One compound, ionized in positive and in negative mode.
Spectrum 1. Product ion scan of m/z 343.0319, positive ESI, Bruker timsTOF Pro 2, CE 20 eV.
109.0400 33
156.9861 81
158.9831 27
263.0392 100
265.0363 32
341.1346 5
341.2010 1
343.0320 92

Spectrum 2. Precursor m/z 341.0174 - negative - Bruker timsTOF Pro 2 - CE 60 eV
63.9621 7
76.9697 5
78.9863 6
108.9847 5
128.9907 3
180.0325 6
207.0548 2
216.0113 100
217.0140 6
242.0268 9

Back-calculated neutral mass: 342.0246 from 343.0319 as [M+H]+, 342.0247 from 341.0174 as [M-H]-.
{"formula": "C14H12ClFN2O3S", "fragments": "from the [M-H]- precursor, 108.9847 C6H2Cl-, 78.9863 CH3O2S-, 76.9697 CHO2S-, 63.9621 O2S-", "smiles": "CS(=O)(=O)Nc1ccc(NC(=O)c2ccc(Cl)cc2F)cc1", "name": "4-chloro-2-fluoro-N-(4-methanesulfonamidophenyl)benzamide"}
